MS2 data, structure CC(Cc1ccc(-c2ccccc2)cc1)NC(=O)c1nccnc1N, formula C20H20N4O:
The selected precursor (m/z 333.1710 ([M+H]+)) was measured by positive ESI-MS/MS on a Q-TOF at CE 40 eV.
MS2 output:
strong (>30%): 167.0864
medium (5-30%): 94.0405 165.0708 195.1178
weak (<5%): 122.0355 152.0632 166.0796 193.1024 180.0941 178.0787
Collision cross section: 176.6
